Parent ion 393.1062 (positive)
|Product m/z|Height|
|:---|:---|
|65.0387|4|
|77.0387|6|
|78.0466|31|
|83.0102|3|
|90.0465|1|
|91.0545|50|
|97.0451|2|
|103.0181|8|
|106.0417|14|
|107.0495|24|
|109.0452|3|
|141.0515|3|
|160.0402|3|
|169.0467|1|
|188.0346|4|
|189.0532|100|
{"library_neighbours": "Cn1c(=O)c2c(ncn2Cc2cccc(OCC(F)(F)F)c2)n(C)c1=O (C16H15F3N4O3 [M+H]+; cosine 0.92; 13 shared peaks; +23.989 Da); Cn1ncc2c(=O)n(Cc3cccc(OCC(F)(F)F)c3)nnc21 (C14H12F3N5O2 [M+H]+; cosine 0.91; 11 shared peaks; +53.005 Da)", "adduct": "[M+H]+", "formula": "C19H15F3N2O4", "fragments": "189.0532 C9H8F3O+, 107.0495 C7H7O+, 106.0417 C7H6O+, 91.0545 C7H7+, 78.0466 C6H6+", "diagnostic_ions": "91.0545 = benzyl/tropylium, 77.0387 = phenyl", "name": "2-methyl-1,3-dioxo-N-{[3-(2,2,2-trifluoroethoxy)phenyl]methyl}-2,3-dihydro-1H-isoindole-5-carboxamide", "smiles": "CN1C(=O)c2ccc(C(=O)NCc3cccc(OCC(F)(F)F)c3)cc2C1=O", "instrument": "Bruker timsTOF Pro 2", "collision_energy": "60 eV", "ccs": "195.4"}
